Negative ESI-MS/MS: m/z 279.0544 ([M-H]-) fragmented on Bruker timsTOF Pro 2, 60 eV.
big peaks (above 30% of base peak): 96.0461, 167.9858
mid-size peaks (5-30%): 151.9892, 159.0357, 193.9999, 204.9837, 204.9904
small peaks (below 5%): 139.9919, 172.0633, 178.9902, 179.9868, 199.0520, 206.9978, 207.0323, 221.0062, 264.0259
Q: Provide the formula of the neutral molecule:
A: C13H13ClN2O3
Q: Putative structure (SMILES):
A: COc1cc(NC(=O)c2oc(C)nc2C)ccc1Cl
Q: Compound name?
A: N-(4-chloro-3-methoxyphenyl)-2,4-dimethyl-1,3-oxazole-5-carboxamide
